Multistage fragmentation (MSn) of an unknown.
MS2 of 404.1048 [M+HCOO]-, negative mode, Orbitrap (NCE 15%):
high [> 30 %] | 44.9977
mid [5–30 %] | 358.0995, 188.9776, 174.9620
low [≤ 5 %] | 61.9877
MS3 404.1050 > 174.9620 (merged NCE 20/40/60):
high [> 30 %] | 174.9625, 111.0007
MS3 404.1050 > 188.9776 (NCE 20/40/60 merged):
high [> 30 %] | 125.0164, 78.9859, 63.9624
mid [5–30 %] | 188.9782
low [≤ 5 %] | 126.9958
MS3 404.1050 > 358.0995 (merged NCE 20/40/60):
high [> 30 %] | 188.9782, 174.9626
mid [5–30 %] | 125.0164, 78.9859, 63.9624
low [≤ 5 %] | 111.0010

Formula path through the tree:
C16H23ClN3O5S- -(C10H19N3O3)-> C6H4ClO2S-
C16H23ClN3O5S- -(C9H17N3O3)-> C7H6ClO2S-
C16H23ClN3O5S- -(CH2O2)-> C15H21ClN3O3S-
Formula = C15H22ClN3O3S
Smiles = CCN1CCN(C(=O)NCCS(=O)(=O)c2ccc(Cl)cc2)CC1
